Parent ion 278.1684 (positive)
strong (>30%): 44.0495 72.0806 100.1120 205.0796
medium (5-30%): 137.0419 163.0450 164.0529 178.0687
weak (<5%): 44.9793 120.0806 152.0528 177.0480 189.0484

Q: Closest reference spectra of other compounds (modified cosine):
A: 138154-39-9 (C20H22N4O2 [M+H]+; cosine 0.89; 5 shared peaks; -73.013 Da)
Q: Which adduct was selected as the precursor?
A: [M+H]+
Q: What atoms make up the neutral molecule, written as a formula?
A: C15H23N3S
Q: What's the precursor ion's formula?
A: C15H24N3S+
Q: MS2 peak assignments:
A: 205.0796 C11H13N2S+, 164.0529 C9H10NS+, 163.0450 C9H9NS+, 100.1120 C6H14N+, 72.0806 C4H10N+, 44.0495 C2H6N+
Q: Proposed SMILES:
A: CCN(CC)CCNc1nc2c(C)ccc(C)c2s1
Q: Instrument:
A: Orbitrap ID-X
Q: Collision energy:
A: 60% (normalized)
